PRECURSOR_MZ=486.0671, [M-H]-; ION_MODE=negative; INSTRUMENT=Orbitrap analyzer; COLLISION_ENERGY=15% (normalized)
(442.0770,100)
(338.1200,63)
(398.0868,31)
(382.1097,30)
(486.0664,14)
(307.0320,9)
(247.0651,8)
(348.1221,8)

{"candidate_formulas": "C25H7F2N9O (+0.4 ppm), C30H9F4N3 (+2.3 ppm), C23H21NO7S2 (-3.2 ppm), C17H11F6N9S (-3.8 ppm); 225 CHNOPSFCl formulas within 5 ppm", "formula": "C23H21NO7S2", "fragments": "442.0770 C22H20NO5S2-; 398.0868 C21H20NO3S2-; 382.1097 C21H20NO4S-", "smiles": "COc1cc(C2c3sc(=O)[nH]c3SCC2(CC(=O)O)C(=O)O)ccc1OCc1ccccc1"}
